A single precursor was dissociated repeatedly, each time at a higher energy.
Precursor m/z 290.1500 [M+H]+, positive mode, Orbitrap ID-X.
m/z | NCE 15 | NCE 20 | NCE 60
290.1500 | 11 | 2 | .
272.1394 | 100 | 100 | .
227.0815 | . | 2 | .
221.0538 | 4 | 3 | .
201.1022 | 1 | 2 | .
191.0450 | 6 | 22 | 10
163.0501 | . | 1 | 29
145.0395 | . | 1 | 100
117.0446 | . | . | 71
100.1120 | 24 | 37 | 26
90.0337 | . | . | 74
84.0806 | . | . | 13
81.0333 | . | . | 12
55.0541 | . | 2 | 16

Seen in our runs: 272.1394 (C15H18N3O2+) tops the low-energy scan, 145.0395 (C8H5N2O+) tops the high-energy scan.
Label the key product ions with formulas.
272.1394 C15H18N3O2+; 145.0395 C8H5N2O+; 117.0446 C7H5N2+; 100.1120 C6H14N+; 90.0337 C6H4N+; 84.0806 C5H10N+; 81.0333 C5H5O+; 55.0541 C4H7+
What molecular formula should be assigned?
C15H19N3O3
Structure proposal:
OC(C)(C)CN(CC)C(=O)c1n[nH]c(=O)c2ccccc12
